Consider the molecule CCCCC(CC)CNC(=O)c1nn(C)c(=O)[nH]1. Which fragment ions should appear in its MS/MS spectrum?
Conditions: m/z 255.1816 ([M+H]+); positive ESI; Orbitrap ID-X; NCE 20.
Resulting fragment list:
57.070 6; 71.085 6; 143.056 100; 255.182 95
